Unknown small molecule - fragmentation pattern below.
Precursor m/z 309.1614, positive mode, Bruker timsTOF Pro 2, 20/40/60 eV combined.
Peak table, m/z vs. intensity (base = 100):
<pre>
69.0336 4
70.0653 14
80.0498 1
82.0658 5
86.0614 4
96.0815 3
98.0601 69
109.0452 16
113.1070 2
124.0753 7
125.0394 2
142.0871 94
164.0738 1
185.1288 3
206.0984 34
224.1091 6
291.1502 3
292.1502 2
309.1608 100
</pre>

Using [M+H]+, the arithmetic 309.1614 - 1.0073 gives 308.1541 Da for M.
At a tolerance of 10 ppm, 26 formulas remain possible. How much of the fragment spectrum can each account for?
C9H21FN8OS -0.6 ppm, 99%
C16H21FN2O3 +1.6 ppm, 99%
C10H22FN6O2P +5.0 ppm, 99%
C9H18F2N8O2 +6.6 ppm, 99%
Tie-break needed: C16H21FN2O3 = C9H18F2N8O2 on fragment coverage. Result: C16H21FN2O3 (+1.6 ppm, RDBE 7).
Assign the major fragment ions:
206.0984 C12H13FNO+, loss of C4H9NO2
142.0871 C7H12NO2+, loss of C9H10FNO
109.0452 C7H6F+, loss of C9H16N2O3; fluorobenzyl
98.0601 C5H8NO+, loss of C11H14FNO2
70.0653 C4H8N+, loss of C12H14FNO3; pyrrolinium (proline/pyrrolidine immonium)
Compound: 1-[3-(9-fluoro-2,3,4,5-tetrahydro-1,4-benzoxazepin-4-yl)-2-hydroxypropyl]pyrrolidin-2-one. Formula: C16H21FN2O3. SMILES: O=C1CCCN1CC(O)CN1CCOc2c(F)cccc2C1.
